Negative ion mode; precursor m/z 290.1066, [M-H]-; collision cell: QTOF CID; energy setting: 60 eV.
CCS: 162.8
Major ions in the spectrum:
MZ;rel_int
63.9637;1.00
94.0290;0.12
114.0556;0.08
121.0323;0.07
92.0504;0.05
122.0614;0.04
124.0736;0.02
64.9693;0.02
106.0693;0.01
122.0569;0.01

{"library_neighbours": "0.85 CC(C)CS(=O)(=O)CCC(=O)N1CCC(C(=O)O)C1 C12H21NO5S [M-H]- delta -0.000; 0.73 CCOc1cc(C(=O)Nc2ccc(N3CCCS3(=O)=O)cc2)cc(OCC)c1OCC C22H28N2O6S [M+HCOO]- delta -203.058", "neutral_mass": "291.1140", "formula": "C12H21NO5S", "smiles": "CC(C)CS(=O)(=O)CCC(=O)N1CCCC1C(=O)O", "name": "(2R)-1-[3-(2-methylpropanesulfonyl)propanoyl]pyrrolidine-2-carboxylic acid"}
